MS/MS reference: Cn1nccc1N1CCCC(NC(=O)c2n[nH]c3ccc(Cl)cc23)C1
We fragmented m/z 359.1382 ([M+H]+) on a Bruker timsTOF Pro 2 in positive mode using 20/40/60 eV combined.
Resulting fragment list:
(359.1402, 1000) (C17H20ClN6O+), (164.1193, 404), (179.0017, 121) (C8H4ClN2O+), (96.0573, 59) (C4H6N3+), (108.0572, 56), (181.1458, 53) (C9H17N4+), (110.0725, 50) (C5H8N3+), (136.0881, 40), (95.0617, 26) (C5H7N2+), (123.9959, 25), (149.0956, 23), (262.0750, 21) (C13H13ClN3O+)
CCS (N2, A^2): 184.1
